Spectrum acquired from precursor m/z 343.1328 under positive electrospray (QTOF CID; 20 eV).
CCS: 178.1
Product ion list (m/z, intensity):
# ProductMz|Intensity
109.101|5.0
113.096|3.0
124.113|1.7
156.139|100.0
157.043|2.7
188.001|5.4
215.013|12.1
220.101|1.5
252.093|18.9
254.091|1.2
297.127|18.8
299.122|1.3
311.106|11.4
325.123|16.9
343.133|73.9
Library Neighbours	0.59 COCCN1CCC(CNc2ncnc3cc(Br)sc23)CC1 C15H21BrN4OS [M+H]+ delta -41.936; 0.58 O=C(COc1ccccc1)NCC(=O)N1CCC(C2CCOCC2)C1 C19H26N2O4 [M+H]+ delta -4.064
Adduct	[M+H]+
Neutral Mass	342.1249
Candidate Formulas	C15H22N2O5S (+1.7 ppm), C8H20ClFN10S (-3.1 ppm), C18H24F2S2 (-9.4 ppm); 72 CHNOPSFCl formulas within 10 ppm
Formula	C15H22N2O5S
Fragments	325.123 C15H21N2O4S+; 297.127 C14H21N2O3S+; 156.139 C9H18NO+
Smiles	CCCC1(COC)CCCN1S(=O)(=O)c1ccc(C(=O)O)nc1
